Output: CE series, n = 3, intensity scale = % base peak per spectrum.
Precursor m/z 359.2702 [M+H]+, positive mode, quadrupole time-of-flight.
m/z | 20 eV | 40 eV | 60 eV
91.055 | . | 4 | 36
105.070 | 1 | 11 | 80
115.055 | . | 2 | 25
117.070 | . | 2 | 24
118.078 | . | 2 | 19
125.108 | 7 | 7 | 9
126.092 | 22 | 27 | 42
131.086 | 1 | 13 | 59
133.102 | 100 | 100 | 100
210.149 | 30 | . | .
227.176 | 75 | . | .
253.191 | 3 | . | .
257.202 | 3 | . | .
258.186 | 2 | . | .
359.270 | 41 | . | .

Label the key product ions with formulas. 227.176 C12H23N2O2+, 210.149 C12H20NO2+, 133.102 C10H13+, 131.086 C10H11+, 126.092 C7H12NO+, 118.078 C9H10+, 117.070 C9H9+, 115.055 C9H7+. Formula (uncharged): C22H34N2O2. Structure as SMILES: c1ccc(C)c(C(C)NC(=O)C2CCC(NC(=O)C(C)(C)C)CC2)c1C.
